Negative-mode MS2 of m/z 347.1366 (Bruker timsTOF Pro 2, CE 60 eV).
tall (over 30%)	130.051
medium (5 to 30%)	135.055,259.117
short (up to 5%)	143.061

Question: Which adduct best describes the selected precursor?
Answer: [M-H]-
Question: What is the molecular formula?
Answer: C16H20N4O5
Question: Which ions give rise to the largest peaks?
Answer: 143.061 C9H7N2-, 130.051 C5H8NO3-
Question: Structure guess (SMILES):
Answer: Cc1nc2cc(O)nn2c(C)c1CCC(=O)N1CCOC(C(=O)O)C1
Question: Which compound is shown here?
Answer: 4-(3-{2-hydroxy-5,7-dimethylpyrazolo[1,5-a]pyrimidin-6-yl}propanoyl)morpholine-2-carboxylic acid
